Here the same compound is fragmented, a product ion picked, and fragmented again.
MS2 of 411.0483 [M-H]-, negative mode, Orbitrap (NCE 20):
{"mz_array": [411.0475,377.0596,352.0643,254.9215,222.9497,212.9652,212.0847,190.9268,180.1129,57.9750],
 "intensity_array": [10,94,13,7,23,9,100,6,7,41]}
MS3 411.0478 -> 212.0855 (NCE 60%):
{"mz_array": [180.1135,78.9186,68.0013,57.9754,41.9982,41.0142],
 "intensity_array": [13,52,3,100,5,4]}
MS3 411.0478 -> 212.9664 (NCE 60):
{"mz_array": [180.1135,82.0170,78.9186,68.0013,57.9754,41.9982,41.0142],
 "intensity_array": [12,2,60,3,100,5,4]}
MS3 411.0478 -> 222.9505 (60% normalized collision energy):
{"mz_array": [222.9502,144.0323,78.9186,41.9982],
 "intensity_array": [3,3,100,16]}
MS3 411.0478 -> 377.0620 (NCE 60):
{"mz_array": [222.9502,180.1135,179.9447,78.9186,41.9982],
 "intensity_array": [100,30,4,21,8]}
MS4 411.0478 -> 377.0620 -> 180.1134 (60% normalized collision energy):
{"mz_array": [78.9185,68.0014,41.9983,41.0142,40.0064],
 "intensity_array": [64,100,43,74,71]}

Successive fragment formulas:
C16H20BrN4O2S- -(C7H6BrNO)-> C9H14N3OS-
C16H20BrN4O2S- -(H2S)-> C16H18BrN4O2-
{"formula": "C16H21BrN4O2S", "smiles": "O=C(CCN1CCCCC1)NNC(=S)NC(=O)c1ccc(Br)cc1"}
